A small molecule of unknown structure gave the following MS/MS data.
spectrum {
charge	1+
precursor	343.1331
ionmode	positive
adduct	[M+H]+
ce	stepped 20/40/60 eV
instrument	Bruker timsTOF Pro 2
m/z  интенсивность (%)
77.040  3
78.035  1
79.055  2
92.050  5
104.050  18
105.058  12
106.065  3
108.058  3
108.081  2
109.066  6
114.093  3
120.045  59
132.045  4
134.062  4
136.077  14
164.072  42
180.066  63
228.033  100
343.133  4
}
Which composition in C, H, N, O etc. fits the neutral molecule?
C15H22N2O5S
Structure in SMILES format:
COC(=O)CNc1ccc(S(=O)(=O)N2CC(C)OC(C)C2)cc1
